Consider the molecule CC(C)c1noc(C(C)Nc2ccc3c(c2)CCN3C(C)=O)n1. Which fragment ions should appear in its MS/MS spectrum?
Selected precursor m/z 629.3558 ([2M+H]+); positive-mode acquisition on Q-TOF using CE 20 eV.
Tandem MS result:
dominant [over 30%] at m/z 315.1809 [C17H23N4O2+].
intermediate [5 to 30%] at m/z 203.1185 [C12H15N2O+].
minor [up to 5%] at m/z 177.1029 [C10H13N2O+], 204.1160.
CCS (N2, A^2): 252.0
